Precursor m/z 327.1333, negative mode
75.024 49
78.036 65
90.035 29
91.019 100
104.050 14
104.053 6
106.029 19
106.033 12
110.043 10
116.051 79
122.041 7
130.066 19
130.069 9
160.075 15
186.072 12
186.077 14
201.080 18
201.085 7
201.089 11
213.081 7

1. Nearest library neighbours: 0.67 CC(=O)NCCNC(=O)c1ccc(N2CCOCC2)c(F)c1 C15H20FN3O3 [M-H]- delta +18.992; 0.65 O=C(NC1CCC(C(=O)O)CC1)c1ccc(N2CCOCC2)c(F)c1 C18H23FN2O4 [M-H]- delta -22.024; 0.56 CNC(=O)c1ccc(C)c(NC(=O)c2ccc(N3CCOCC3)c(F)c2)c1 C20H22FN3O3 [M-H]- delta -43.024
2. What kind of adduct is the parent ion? [M-H]-
3. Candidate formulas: C11H25FN4O2S2 (+0.9 ppm), C16H19F3N2O2 (+2.2 ppm), C14H16N8O2 (+2.9 ppm), C11H20N8O2S (-7.4 ppm), C16H25ClN2OS (+9.0 ppm); 49 CHNOPSFCl formulas within 10 ppm
4. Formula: C16H19F3N2O2
5. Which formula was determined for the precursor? C16H18F3N2O2-
6. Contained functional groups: amide, aniline nitrogen, benzene ring, morpholine, aryl fluoride
7. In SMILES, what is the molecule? O=C(NCC1CC(F)(F)C1)c1ccc(N2CCOCC2)c(F)c1
8. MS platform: Bruker timsTOF Pro 2
9. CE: 60 eV
10. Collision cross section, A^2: 182.2
